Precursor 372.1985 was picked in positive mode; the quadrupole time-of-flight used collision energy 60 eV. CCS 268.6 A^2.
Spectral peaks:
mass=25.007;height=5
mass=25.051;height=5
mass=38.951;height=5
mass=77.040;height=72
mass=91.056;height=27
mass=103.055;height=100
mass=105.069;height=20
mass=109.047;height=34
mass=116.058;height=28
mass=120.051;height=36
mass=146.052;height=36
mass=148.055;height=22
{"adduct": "[M+H]+", "formula": "C22H26FNO3", "smiles": "COC(Cc1ccccc1)C(=O)N1CCC(O)(Cc2cccc(F)c2)CC1"}
